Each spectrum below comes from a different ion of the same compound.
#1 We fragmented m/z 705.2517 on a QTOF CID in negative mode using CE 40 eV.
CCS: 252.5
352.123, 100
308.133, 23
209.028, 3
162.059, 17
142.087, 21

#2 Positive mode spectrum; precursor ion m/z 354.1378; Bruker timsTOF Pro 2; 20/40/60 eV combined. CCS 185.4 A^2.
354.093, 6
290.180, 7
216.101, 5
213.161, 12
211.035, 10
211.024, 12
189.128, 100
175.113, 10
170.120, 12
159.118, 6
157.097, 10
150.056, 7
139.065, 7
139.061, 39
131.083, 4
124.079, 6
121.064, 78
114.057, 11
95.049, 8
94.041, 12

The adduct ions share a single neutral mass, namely 353.1295 from 705.2517 as [2M-H]-; 353.1305 from 354.1378 as [M+H]+.
Q: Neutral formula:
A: C17H23NO5S
Q: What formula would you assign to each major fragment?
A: from the [M+H]+ precursor, 121.064 C8H9O+; 114.057 C5H8NO2+; 95.049 C6H7O+; 94.041 C6H6O+
Q: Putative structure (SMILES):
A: O=C(O)CC1CCCCN1S(=O)(=O)CCc1ccc2c(c1)CCO2
